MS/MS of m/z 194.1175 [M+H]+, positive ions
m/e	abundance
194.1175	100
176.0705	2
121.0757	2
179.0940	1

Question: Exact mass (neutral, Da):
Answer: 193.1103
Question: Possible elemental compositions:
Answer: C11H15NO2 (-0.3 ppm), C6H16ClN5 (+4.1 ppm)
Question: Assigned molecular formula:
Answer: C11H15NO2
Question: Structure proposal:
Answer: CCc1nc(C(C)C)ccc1C(=O)O
Question: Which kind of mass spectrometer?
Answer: Orbitrap ID-X
Question: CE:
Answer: NCE 20
